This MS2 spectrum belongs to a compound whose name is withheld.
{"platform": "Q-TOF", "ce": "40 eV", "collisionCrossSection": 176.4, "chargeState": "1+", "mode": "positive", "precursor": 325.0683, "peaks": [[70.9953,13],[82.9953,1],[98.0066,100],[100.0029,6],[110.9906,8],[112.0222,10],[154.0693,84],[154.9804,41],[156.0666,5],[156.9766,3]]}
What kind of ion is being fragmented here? [M+H]+
Composition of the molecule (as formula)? C14H16N2O3S2
Structure, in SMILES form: c1sc(C(C)(C)C)nc1CNC(=O)c1ccc(C(=O)O)s1
